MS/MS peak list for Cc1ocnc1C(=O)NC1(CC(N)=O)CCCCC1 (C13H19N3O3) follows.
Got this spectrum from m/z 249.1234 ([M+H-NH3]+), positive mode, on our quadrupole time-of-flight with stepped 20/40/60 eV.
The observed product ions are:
207.114 <100> = C11H15N2O2+ | 110.025 <80> = C5H4NO2+ | 123.081 <66> = C8H11O+ | 95.086 <16> = C7H11+ | 127.051 <14> = C5H7N2O2+ | 249.124 <8> = C13H17N2O3+ | 68.014 <8> = C3H2NO+ | 81.070 <5> = C6H9+ | 79.054 <5> = C6H7+ | 67.055 <3> = C5H7+ | 81.034 <2> = C5H5O+ | 77.039 <2> = C6H5+
